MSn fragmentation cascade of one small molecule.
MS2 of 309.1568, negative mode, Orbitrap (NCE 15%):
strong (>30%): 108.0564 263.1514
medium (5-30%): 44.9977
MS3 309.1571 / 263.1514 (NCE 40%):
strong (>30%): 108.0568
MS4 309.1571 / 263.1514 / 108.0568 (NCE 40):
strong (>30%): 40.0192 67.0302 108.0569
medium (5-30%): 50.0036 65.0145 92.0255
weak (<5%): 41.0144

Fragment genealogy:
C14H21N4O4-, minus CH2O2 gives C13H19N4O2-, minus C8H13NO2 gives C5H6N3-
Which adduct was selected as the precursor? [M+HCOO]-. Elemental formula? C13H20N4O2. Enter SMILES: Cc1nccc(NC(=O)NC(C)C2CCOCC2)n1. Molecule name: 3-(2-methylpyrimidin-4-yl)-1-[1-(oxan-4-yl)ethyl]urea.
